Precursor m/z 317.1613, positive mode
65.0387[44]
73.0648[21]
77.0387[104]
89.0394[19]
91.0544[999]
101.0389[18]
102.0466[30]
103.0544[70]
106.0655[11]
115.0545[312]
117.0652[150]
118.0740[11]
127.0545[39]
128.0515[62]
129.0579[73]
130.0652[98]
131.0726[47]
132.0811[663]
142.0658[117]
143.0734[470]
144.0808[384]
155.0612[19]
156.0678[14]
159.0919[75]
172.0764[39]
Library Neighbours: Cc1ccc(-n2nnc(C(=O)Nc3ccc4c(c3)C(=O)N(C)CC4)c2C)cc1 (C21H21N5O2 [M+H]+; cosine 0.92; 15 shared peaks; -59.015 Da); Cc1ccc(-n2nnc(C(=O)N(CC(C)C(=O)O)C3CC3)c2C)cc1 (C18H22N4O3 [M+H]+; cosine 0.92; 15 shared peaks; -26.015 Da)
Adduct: [M+H]+
Neutral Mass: 316.1535
Formula: C16H20N4O3
Fragments: 91.0544 C7H7+, 77.0387 C6H5+
Groups: ester, amide, methoxy, benzene ring
Smiles: c1(-n2nnc(C(=O)NC(C)(C)C(=O)OC)c2C)ccc(C)cc1
Instrument: Bruker timsTOF Pro 2
Collision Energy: 60 eV
Ccs: 178.6
